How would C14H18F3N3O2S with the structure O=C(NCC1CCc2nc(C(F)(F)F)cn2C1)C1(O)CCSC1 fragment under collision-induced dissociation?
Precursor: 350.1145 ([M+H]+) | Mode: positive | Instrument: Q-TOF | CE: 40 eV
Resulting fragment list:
strong (>30%): 87.027 [C4H7S+] 113.006 163.049 [C6H6F3N2+] 183.073 [C9H9F2N2+] 203.080 [C9H10F3N2+] 220.106 [C9H13F3N3+] 246.085 [C10H11F3N3O+] 350.115 [C14H19F3N3O2S+]
CCS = 176.4
